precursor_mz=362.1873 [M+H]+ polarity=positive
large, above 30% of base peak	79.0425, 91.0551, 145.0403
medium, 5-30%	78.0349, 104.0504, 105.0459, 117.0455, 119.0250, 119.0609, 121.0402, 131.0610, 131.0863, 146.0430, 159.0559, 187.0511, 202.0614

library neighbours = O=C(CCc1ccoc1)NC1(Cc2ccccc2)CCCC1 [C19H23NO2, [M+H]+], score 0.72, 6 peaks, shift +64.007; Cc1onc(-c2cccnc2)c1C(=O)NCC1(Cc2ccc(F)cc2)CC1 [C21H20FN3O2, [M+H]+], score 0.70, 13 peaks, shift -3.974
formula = C22H23N3O2
fragments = 159.0559 C9H7N2O+, 145.0403 C8H5N2O+, 131.0610 C8H7N2+, 91.0551 C7H7+, 79.0425 C5H5N+
diagnostic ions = 91.0551 = benzyl/tropylium
groups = amide; benzene ring; pyridine
smiles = Cc1onc(-c2cccnc2)c1C(=O)NCC1(Cc2ccccc2)CCC1
name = N-[(1-benzylcyclobutyl)methyl]-5-methyl-3-(pyridin-3-yl)-1,2-oxazole-4-carboxamide
instrument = Bruker timsTOF Pro 2
collision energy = 60 eV
ccs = 188.1
